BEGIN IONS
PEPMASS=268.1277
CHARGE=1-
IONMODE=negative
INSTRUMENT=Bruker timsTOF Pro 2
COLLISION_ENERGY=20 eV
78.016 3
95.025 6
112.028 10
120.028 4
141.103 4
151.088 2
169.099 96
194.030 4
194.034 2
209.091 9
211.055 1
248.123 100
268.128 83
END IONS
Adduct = [M-H]-
Neutral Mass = 269.1351
Neutral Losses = FH (hydrogen fluoride) to 248.123
Formula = C10H18F3N3O2
Rdbe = 2
Groups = amide; tertiary amine; trifluoromethyl
Smiles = CC(C)(C)N(CC(N)=O)CC(=O)NCC(F)(F)F
Name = 2-[tert-butyl(carbamoylmethyl)amino]-N-(2,2,2-trifluoroethyl)acetamide
